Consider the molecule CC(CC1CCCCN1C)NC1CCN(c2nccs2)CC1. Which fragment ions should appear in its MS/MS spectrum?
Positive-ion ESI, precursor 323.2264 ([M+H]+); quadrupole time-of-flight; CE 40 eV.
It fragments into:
mz: [98.0968, 140.1438, 167.0646, 113.0173, 84.0813, 127.0334]
intensity: [1000, 229, 77, 64, 60, 25]
ion: ["C6H12N+", "C9H18N+", "C8H11N2S+", "C4H5N2S+", "C5H10N+", "C5H7N2S+"]
